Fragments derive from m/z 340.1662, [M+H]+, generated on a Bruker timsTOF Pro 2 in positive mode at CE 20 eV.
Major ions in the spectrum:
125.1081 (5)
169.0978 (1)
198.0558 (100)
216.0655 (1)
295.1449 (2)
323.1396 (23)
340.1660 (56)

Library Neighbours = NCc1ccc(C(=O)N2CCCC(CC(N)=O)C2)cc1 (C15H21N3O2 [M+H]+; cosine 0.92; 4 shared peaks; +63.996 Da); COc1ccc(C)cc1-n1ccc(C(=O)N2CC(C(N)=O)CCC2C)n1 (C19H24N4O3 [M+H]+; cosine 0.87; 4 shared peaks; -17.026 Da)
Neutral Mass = 339.1583
Formula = C19H21N3O3
Neutral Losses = H3N (ammonia) to 323.1396
Smiles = CC1CCC(C(N)=O)CN1C(=O)c1ccc(Oc2ccccc2)nc1
